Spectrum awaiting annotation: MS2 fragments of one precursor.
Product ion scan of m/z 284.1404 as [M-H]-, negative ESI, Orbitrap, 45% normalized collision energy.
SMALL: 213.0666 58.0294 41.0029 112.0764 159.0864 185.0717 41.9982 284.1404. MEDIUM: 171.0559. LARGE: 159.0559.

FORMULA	C16H19N3O2
SMILES	CC1CC1NC(=O)CCCc1nc2ccccc2c(=O)[nH]1
